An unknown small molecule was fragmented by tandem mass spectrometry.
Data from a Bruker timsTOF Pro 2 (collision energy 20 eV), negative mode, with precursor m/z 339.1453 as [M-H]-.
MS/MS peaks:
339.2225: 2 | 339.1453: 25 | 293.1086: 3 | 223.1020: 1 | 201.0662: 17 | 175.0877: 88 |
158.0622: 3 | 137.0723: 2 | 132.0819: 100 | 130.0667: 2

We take [M-H]-, so the intact neutral weighs 339.1453 + 1.0073 = 340.1526 Da.
Of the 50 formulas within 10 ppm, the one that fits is C18H20N4O3 (-2.8 ppm, RDBE 11).
Fragment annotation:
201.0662 C11H9N2O2-, loss of C7H10N2O
175.0877 C10H11N2O-, loss of C8H8N2O2
132.0819 C9H10N-, loss of C9H9N3O3
Structural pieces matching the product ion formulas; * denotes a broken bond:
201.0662 *C(=O)N1CC(=O)NCC1c1ccccc1
175.0877 *N1CC(=O)NCC1c1ccccc1
Candidate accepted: CCOc1ncccc1NC(=O)N1CC(=O)NCC1c1ccccc1, C18H20N4O3.
